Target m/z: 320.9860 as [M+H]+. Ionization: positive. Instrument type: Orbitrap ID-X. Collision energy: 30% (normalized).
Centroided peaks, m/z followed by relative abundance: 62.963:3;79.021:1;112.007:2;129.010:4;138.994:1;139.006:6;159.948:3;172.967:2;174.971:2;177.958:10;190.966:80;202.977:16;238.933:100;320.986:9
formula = C11H10Cl2N2O3S
groups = methoxy, benzene ring, imidazole, aryl chloride
smiles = COc1c(S(=O)(=O)n2cnc(C)c2)ccc(Cl)c1Cl
